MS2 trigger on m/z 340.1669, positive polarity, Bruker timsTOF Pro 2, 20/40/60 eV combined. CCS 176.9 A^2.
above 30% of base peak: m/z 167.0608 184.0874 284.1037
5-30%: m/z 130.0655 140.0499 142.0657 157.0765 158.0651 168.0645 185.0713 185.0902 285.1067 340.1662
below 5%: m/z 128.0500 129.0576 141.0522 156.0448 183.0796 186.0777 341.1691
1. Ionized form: [M+H]+
2. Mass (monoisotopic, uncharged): 339.1583
3. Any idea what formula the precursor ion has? C19H22N3O3+
4. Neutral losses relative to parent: C4H8 (butene) to 284.1037
5. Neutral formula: C19H21N3O3
6. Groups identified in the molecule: ester, benzene ring, pyridine
7. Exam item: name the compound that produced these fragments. tert-butyl 3-{3-[(quinolin-8-yl)methyl]-1,2,4-oxadiazol-5-yl}propanoate
8. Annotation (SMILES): n1cccc2cccc(Cc3noc(CCC(=O)OC(C)(C)C)n3)c12
